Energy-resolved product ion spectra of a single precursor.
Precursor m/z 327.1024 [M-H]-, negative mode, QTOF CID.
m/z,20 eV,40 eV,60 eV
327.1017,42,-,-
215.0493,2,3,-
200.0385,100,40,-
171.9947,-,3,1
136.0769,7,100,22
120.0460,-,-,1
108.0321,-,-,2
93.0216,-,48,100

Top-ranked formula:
C14H20N2O5S
Structural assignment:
CC(C)Oc1cncc(S(=O)(=O)N2CCCC2(C)C(=O)O)c1
